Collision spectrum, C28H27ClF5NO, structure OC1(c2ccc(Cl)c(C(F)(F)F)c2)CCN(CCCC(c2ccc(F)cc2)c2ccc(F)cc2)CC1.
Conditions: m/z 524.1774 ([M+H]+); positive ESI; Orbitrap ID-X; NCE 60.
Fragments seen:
56.049 (rel. int. 0.022) = C3H6N+
83.029 (rel. int. 0.021)
103.054 (rel. int. 0.035) = C8H7+
109.045 (rel. int. 1.000) = C7H6F+
123.060 (rel. int. 0.083) = C8H8F+
135.060 (rel. int. 0.057) = C9H8F+
147.060 (rel. int. 0.064) = C10H8F+
149.076 (rel. int. 0.222) = C10H10F+
183.061 (rel. int. 0.050) = C13H8F+
203.067 (rel. int. 0.176) = C13H9F2+
